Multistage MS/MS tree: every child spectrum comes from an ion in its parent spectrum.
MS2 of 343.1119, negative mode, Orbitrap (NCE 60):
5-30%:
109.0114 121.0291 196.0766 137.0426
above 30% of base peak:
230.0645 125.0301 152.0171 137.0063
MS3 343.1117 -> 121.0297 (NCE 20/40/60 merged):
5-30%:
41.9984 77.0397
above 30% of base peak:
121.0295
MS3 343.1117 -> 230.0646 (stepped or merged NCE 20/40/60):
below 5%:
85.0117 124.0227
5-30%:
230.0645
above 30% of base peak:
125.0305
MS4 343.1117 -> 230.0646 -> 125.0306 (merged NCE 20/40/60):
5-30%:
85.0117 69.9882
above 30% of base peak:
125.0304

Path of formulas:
C18H19N2O3S- -(C5H7NO2)-> C13H12NOS- -(C7H5O)-> C6H7NS-
Fragmented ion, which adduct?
[M-H]-
Formula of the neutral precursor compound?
C18H20N2O3S
Resolved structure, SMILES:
Cc1sc(NC(=O)c2ccccc2)c(C(=O)N2CCOCC2)c1C
